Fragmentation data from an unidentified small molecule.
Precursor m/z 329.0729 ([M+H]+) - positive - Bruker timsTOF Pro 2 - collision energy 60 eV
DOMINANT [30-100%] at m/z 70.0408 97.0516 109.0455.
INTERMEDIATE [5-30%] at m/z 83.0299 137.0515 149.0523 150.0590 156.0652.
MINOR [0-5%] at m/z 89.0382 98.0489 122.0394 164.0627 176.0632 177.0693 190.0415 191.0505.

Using [M+H]+, the arithmetic 329.0729 - 1.0073 gives 328.0656 Da for M.
Elemental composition C12H13FN4O4S (+4.5 ppm, RDBE 8), picked from 96 formulas within 10 ppm.
Subformula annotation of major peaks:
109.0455 C7H6F+, loss of C5H8N4O4S; fluorobenzyl
70.0408 C2H4N3+, loss of C10H10FNO4S
Which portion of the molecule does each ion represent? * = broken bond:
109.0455 *c1cc(C)cc(F)c1
70.0408 *c1ncn(*)n1
Everything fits methyl 2-[3-(3-fluoro-5-methylbenzenesulfonamido)-1H-1,2,4-triazol-1-yl]acetate, C12H13FN4O4S, SMILES COC(=O)Cn1cnc(NS(=O)(=O)c2cc(C)cc(F)c2)n1.
